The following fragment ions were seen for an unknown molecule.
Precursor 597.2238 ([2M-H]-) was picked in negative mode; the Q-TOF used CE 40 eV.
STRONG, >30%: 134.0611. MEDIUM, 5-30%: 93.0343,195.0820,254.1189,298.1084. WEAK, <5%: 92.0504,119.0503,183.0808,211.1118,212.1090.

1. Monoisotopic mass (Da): 299.1158
2. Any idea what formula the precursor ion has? C34H33N2O8-
3. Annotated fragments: 254.1189 C16H16NO2-, 195.0820 C14H11O-, 134.0611 C8H8NO-
4. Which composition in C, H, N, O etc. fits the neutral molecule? C17H17NO4
5. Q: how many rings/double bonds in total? 10
6. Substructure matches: carboxylic acid; amide; benzene ring
7. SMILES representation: CC(NC(=O)CC(=O)O)c1ccccc1Oc1ccccc1
